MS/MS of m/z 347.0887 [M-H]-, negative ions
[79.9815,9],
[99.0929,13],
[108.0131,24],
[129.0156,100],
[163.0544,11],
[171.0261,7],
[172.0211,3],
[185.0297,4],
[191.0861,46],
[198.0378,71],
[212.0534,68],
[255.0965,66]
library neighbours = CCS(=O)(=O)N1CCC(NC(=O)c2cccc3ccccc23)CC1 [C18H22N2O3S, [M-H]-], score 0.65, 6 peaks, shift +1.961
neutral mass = 348.0955
candidate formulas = C14H18F2N2O4S (+1.3 ppm), C11H19F3N2O5S (-2.0 ppm), C19H15F3O3 (-3.9 ppm); 107 CHNOPSFCl formulas within 10 ppm
formula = C14H18F2N2O4S
rdbe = 6
smiles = CCS(=O)(=O)N1CCN(C(=O)c2cc(F)cc(F)c2O)C(C)C1
name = 2-[(2R)-4-(ethanesulfonyl)-2-methylpiperazine-1-carbonyl]-4,6-difluorophenol
instrument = Bruker timsTOF Pro 2
collision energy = 40 eV
ccs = 174.5
